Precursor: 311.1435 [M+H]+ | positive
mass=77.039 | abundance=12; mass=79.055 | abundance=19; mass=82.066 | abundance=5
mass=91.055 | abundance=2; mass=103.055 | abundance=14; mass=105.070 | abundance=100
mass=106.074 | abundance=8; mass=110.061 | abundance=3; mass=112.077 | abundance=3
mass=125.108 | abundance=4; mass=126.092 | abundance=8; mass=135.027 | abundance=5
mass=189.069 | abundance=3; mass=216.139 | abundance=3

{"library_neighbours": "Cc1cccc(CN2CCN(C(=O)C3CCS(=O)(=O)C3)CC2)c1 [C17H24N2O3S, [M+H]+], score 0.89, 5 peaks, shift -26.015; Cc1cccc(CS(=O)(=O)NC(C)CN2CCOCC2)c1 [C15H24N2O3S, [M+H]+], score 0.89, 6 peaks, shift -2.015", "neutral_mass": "310.1351", "formula": "C15H22N2O3S", "diagnostic_ions": "91.055 = benzyl/tropylium, 77.039 = phenyl", "smiles": "CCc1ccccc1S(=O)(=O)NCC1CCN(C)C(=O)C1", "instrument": "Bruker timsTOF Pro 2", "collision_energy": "40 eV"}
